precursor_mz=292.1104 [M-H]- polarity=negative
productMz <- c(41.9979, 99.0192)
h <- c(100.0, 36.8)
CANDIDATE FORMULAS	C14H16FN3O3 (+0.4 ppm), C6H18ClF2N7O2 (-0.6 ppm), C11H17F2N3O4 (-3.5 ppm), C9H20ClN7S (-4.3 ppm); 16 CHNOPSFCl formulas within 5 ppm
FORMULA	C14H16FN3O3
FRAGMENTS	41.9979 CNO-
RDBE	8
GROUPS	alcohol, urea, benzene ring, aryl fluoride
SMILES	Cc1nocc1NC(=O)NCC(C)(O)c1ccc(F)cc1
INSTRUMENT	Orbitrap ID-X
COLLISION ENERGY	60% (normalized)
